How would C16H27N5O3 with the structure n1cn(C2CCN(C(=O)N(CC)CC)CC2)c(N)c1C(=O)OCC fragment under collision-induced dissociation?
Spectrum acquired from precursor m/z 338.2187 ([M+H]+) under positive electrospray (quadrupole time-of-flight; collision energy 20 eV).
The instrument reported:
338.2193, 44 (C16H28N5O3+)
292.1774, 100 (C14H22N5O2+)
183.1499, 35 (C10H19N2O+)
110.0607, 8 (C6H8NO+)
100.0763, 20 (C5H10NO+)
